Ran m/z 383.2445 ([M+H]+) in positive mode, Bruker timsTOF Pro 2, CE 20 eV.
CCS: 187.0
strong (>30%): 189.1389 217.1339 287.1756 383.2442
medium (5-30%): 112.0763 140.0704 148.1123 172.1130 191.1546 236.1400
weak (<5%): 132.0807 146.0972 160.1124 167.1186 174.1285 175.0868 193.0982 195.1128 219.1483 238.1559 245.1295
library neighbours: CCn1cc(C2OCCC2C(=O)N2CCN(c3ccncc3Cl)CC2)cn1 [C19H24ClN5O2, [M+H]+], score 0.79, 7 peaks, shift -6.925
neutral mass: 382.2369
formula: C22H30N4O2
fragments: 287.1756 C17H23N2O2+; 236.1400 C12H18N3O2+; 217.1339 C13H17N2O+; 191.1546 C12H19N2+; 189.1389 C12H17N2+; 172.1130 C12H14N+; 148.1123 C10H14N+; 112.0763 C6H10NO+
groups: amide, aniline nitrogen, benzene ring, pyrazole
smiles: CCn1cc(C2OCCC2C(=O)N2CCN(C(C)C)c3ccccc3C2)cn1
